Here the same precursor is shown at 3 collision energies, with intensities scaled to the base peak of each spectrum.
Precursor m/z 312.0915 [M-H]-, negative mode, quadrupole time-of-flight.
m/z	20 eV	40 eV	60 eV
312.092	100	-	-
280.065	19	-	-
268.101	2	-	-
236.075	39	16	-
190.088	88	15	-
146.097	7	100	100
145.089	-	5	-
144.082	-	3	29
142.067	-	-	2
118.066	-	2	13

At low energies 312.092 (C14H18NO5S-) dominates the spectrum; 146.097 (C10H12N-) does so at high energies.
fragments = 280.065 C13H14NO4S-; 236.075 C12H14NO2S-; 190.088 C11H12NO2-; 146.097 C10H12N-; 144.082 C10H10N-; 118.066 C8H8N-
formula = C14H19NO5S
smiles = O=S(=O)(CCOC)Nc1cc2c(cc1C(=O)O)CCCC2
